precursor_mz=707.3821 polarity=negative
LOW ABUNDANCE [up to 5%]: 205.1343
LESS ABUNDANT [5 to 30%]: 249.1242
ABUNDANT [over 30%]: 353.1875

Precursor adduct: [2M-H]-
Top-ranked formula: C21H26N2O3
Substructure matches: carboxylic acid, amide, benzene ring, piperidine
Structure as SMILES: O=C(O)CCC1CCCN(C(=O)c2cccn2CCc2ccccc2)C1
Instrument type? Bruker timsTOF Pro 2
CE: 40 eV
CCS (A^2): 261.6
